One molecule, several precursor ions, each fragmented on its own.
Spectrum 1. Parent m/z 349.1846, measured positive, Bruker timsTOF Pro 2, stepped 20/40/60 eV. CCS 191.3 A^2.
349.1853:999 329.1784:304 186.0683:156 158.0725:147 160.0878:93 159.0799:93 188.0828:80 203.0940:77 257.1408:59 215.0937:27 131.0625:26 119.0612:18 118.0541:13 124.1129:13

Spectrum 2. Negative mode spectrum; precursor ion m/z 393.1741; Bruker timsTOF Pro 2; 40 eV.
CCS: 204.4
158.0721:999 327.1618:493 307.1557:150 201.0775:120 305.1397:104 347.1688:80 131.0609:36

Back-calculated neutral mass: 348.1773 from 349.1846 as [M+H]+, 348.1759 from 393.1741 as [M+HCOO]-.
Formula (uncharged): C18H22F2N4O
Identify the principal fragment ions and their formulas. from the [M+HCOO]- precursor, 347.1688 C18H21F2N4O-; 327.1618 C18H20FN4O-; 307.1557 C18H19N4O-; 201.0775 C10H9N4O-; 158.0721 C9H8N3-
Structure, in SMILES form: Cn1cc(-c2cncc(C(=O)NCCC3CCC(F)(F)CC3)c2)cn1
Compound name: N-[2-(4,4-difluorocyclohexyl)ethyl]-5-(1-methyl-1H-pyrazol-4-yl)pyridine-3-carboxamide
